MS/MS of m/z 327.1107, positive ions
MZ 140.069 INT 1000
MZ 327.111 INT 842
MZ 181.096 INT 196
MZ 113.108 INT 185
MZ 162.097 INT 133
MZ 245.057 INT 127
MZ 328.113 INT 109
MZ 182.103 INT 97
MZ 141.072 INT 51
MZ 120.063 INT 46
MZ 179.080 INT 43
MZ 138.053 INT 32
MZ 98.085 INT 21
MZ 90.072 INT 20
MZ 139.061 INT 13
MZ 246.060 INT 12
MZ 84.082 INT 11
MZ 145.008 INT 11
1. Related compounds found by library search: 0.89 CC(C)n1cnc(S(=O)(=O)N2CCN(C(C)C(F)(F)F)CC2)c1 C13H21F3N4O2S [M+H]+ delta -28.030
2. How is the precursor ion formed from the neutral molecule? [M+H]+
3. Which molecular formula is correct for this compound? C11H17F3N4O2S
4. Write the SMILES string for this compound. CC(N1CCN(S(=O)(=O)c2ccnn2C)CC1)C(F)(F)F
5. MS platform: Bruker timsTOF Pro 2
6. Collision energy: stepped 20/40/60 eV
7. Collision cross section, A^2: 162.8
